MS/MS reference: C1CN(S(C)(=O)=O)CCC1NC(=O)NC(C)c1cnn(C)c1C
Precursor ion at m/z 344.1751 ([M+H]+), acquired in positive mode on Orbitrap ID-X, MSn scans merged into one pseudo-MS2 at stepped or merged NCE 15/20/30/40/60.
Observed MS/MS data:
42.034 3 C2H4N+
44.049 14 C2H6N+
56.049 9 C3H6N+
70.028 3 C3H4NO+
82.065 4 C5H8N+
97.076 100 C5H9N2+
123.091 82 C7H11N2+
166.097 3 C8H12N3O+
248.107 10 C9H18N3O3S+
344.175 3 C14H26N5O3S+
